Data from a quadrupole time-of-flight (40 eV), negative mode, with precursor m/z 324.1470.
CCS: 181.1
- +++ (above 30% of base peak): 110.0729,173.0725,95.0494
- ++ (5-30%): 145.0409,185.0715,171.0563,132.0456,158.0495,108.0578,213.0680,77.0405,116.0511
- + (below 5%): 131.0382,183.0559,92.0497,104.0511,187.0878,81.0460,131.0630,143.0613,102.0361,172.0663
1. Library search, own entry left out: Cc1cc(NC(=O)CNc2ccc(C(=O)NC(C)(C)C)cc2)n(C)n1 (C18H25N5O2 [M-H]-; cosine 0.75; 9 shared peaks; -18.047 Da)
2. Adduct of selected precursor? [M-H]-
3. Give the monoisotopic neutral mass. 325.1539
4. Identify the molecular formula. C17H19N5O2
5. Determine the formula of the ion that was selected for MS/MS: C17H18N5O2-
6. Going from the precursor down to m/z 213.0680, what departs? C5H9N3
7. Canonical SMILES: c1(C(=O)NCC#C)ccccc1NCC(=O)Nc1cc(C)nn1C
